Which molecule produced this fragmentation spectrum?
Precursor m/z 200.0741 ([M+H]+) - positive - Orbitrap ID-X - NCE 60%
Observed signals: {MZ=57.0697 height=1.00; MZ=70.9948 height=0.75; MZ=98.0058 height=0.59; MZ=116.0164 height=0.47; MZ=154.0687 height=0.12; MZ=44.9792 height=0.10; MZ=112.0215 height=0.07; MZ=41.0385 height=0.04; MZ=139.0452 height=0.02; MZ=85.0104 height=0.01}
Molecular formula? C9H13NO2S. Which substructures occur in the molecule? carboxylic acid, thiazole. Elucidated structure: CC(C)(C)c1nc(CC(=O)O)cs1.
